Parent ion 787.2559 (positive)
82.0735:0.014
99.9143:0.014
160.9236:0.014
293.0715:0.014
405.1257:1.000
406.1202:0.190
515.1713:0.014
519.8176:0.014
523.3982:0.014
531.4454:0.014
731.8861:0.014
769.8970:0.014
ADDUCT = [2M+Na]+
FORMULA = C21H22N2O3S
INSTRUMENT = Bruker timsTOF Pro 2
COLLISION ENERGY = 60 eV
CCS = 261.4
